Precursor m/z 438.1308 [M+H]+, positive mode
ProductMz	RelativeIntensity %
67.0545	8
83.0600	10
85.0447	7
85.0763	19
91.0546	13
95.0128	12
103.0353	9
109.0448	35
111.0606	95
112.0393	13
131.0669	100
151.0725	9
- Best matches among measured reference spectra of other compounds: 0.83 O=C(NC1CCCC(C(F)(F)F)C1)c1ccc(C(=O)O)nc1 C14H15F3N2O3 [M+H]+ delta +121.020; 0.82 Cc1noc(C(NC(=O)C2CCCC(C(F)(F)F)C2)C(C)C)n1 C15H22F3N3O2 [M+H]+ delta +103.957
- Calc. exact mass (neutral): 437.1232
- What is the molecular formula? C17H22F3N3O5S
- 2D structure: NC(=O)c1ccc(S(=O)(=O)N2CCN(C(=O)C3CCCC(C(F)(F)F)C3)CC2)o1
- Instrument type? Bruker timsTOF Pro 2
- Which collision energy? 60 eV
- Collision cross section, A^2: 185.3
